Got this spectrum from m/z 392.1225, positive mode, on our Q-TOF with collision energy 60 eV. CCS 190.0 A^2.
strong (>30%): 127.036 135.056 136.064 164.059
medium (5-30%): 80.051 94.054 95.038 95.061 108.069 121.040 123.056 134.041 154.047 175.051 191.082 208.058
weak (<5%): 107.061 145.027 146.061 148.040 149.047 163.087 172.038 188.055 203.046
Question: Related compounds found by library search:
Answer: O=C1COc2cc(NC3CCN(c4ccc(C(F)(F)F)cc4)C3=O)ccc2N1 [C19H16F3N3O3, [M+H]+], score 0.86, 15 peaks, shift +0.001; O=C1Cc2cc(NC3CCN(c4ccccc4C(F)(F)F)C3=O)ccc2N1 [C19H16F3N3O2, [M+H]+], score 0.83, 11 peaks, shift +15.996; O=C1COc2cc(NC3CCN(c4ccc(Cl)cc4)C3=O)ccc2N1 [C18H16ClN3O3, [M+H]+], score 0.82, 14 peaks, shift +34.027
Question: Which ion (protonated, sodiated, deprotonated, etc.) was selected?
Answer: [M+H]+
Question: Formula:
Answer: C19H16F3N3O3
Question: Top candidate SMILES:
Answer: O=C1COc2cc(NC3CCN(c4ccccc4C(F)(F)F)C3=O)ccc2N1
Question: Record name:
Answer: 7-({2-oxo-1-[2-(trifluoromethyl)phenyl]pyrrolidin-3-yl}amino)-3,4-dihydro-2H-1,4-benzoxazin-3-one
